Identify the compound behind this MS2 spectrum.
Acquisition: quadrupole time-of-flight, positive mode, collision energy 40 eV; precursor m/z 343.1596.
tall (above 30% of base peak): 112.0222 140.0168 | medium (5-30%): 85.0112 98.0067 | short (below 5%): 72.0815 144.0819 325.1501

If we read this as [M+H]+, the neutral should be 343.1596 - 1.0073 = 342.1523 Da.
Of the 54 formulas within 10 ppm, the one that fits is C18H22N4OS (+2.6 ppm, RDBE 10).
Interpretation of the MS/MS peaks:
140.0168 C6H6NOS+, loss of C12H17N3
112.0222 C5H6NS+, loss of C13H17N3O
98.0067 C4H4NS+, loss of C14H19N3O
Fragment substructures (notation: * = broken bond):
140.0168 *C(=O)CCc1cscn1
112.0222 *CCc1cscn1
98.0067 *Cc1cscn1
Solution: N-{1-[2-(dimethylamino)ethyl]-1H-indol-6-yl}-3-(1,3-thiazol-4-yl)propanamide (C18H22N4OS), SMILES CN(C)CCn1ccc2ccc(NC(=O)CCc3cscn3)cc21.
